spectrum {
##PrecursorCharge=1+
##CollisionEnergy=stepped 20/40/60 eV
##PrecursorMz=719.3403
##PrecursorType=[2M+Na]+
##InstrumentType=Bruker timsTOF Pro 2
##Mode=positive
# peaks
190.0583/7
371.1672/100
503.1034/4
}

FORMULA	C15H23F3N4O2
GROUPS	methoxy; urea; pyrazole; trifluoromethyl
SMILES	COCCn1cc(NC(=O)N(CCC(F)(F)F)C2CCCC2)cn1
NAME	1-cyclopentyl-3-[1-(2-methoxyethyl)-1H-pyrazol-4-yl]-1-(3,3,3-trifluoropropyl)urea
